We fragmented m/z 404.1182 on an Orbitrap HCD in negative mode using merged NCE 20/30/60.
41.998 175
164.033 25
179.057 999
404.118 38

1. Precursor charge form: [M-H]-
2. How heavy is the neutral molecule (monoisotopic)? 405.1249
3. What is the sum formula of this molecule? C18H17F2N5O4
4. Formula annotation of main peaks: 179.057 C7H7N4O2-; 41.998 CNO-
5. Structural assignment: Cn1ccnc1C1(CNC(=O)c2ccc(OC3CC3(F)F)cc2)NC(=O)NC1=O
